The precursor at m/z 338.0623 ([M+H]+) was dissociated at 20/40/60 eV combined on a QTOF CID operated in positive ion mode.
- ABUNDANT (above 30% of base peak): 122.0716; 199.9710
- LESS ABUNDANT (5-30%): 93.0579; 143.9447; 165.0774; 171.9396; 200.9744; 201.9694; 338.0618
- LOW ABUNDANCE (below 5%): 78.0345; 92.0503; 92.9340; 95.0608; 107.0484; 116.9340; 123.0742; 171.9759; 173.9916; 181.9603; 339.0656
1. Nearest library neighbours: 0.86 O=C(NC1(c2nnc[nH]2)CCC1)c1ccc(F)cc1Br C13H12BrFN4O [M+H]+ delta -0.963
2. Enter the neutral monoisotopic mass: 337.0538
3. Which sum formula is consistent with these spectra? C13H16BrN5O
4. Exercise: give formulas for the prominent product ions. 199.9710 C7H7BrNO+, 171.9396 C5H3BrNO+, 143.9447 C4H3BrN+, 122.0716 C6H8N3+, 93.0579 C6H7N+
5. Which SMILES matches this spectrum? CCn1cc(Br)cc1C(=O)NC1(c2nnc[nH]2)CCC1
